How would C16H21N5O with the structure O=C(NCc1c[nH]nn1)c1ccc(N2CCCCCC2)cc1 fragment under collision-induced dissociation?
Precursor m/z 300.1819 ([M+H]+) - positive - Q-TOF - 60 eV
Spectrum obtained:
(149.072, 688) C8H9N2O+ | (132.045, 945) C8H6NO+ | (120.045, 544) C7H6NO+ |
(106.065, 702) C7H8N+ | (105.057, 840) C7H7N+ | (104.050, 999) C7H6N+ |
(92.050, 525) C6H6N+ | (77.039, 886) C6H5+
